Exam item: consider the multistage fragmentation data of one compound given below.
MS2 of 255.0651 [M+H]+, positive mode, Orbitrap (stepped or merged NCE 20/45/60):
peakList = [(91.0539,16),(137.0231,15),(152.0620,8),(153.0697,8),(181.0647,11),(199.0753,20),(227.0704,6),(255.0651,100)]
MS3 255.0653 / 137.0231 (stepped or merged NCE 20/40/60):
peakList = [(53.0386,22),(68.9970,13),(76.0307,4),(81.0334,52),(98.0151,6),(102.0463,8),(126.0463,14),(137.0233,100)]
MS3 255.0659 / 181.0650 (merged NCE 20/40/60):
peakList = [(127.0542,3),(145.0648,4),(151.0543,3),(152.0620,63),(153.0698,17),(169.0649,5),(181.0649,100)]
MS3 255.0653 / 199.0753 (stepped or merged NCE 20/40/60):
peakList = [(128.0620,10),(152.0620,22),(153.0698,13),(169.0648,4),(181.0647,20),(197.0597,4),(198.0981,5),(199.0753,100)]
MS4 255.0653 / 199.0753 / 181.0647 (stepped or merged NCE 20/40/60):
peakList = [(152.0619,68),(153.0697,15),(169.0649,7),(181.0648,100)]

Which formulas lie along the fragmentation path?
C15H11O4+, minus C2O2 gives C13H11O2+, minus H2O gives C13H9O+
1. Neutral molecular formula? C15H10O4
2. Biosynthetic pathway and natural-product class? Shikimates and Phenylpropanoids / Isoflavonoids / Isoflavones
3. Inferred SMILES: O=c1c(-c2ccc(O)cc2)coc2cc(O)ccc12
4. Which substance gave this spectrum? daidzein
